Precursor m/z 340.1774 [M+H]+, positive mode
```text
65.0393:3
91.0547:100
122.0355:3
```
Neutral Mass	339.1695
Formula	C18H21N5O2
Precursor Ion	C18H22N5O2+
Fragments	91.0547 C7H7+
Smiles	Cc1noc(C)c1CN(C)C(=O)Nc1cnn(Cc2ccccc2)c1
Instrument	Bruker timsTOF Pro 2
Collision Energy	60 eV
Ccs	187.2
